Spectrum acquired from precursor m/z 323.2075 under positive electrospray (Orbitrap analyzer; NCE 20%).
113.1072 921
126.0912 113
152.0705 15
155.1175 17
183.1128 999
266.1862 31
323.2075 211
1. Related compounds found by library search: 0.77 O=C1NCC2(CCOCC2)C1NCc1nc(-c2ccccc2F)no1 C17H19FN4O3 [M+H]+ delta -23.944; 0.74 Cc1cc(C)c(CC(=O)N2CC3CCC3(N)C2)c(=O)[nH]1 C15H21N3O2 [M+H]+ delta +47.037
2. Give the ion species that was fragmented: [M+H]+
3. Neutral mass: 322.2005
4. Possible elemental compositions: C16H26N4O3 (-0.8 ppm), C9H23FN10O2 (+4.0 ppm), C16H29ClF2N2 (+4.6 ppm); 10 CHNOPSFCl formulas within 5 ppm
5. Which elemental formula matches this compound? C16H26N4O3
6. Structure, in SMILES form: CC(C)CCc1noc(CNC2C(=O)NCC23CCOCC3)n1
